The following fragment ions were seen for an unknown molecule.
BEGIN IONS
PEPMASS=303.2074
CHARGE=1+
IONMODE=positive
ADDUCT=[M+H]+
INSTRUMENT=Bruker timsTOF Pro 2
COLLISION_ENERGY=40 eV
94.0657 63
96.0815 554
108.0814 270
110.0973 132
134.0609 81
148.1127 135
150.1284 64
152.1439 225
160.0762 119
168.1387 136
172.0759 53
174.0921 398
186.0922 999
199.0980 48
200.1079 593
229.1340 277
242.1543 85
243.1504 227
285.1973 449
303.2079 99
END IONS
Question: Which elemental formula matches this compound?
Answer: C18H26N2O2
Question: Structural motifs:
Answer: alcohol, tertiary amine, benzene ring, piperidine
Question: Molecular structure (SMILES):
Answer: Cc1cccc2nc(C3CCN(CC(O)C(C)C)CC3)oc12
